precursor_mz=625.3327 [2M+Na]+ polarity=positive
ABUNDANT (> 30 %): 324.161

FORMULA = C15H27NO3S
PRECURSOR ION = C30H54N2NaO6S2+
FRAGMENTS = 324.161 C15H27NNaO3S+
RDBE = 3
INSTRUMENT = Bruker timsTOF Pro 2
COLLISION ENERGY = 20 eV
CCS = 259.4
